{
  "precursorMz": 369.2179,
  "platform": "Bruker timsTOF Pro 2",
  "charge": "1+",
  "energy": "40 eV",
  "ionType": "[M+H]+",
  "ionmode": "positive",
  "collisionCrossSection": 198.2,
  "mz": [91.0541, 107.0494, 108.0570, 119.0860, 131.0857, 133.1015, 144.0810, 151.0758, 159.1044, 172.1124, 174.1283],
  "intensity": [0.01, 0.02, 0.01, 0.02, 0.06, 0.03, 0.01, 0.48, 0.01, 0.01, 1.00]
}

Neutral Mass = 368.2100
Precursor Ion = C22H29N2O3+
Fragments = 174.1283 C12H16N+; 151.0758 C9H11O2+; 131.0857 C10H11+
Diagnostic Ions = 107.0494 = hydroxybenzyl
Formula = C22H28N2O3
Rdbe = 10
Groups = amide, methoxy, tertiary amine, benzene ring
Smiles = COc1ccc(CNC(=O)C(C)N2CCc3cc(C)ccc3C2)cc1OC
